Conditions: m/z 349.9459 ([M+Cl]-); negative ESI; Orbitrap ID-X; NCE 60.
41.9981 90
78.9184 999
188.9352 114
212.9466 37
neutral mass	314.9767
formula	C9H7BrFN5O2
groups	benzene ring, aryl fluoride, aryl bromide
smiles	Nc1nonc1C(=Nc1ccc(F)c(Br)c1)NO
name	IDO-IN-1
